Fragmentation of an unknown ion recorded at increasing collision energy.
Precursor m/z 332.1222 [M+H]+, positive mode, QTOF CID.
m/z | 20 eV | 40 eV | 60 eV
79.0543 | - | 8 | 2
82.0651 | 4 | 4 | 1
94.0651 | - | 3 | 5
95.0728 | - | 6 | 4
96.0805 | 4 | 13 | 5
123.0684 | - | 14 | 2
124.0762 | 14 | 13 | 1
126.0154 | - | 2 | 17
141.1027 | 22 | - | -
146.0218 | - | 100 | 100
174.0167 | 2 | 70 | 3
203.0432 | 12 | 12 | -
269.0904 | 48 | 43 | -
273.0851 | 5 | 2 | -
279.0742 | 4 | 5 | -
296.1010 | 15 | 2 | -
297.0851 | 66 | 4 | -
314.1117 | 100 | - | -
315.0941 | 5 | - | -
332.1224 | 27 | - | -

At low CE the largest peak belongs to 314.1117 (C14H15F3N3O2+); by high CE, 146.0218 (C6H3F3N+) is largest.
Suggest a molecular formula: C14H16F3N3O3. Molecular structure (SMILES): NC(=O)CC1(O)CCCN(C(=O)c2cccc(C(F)(F)F)n2)C1.
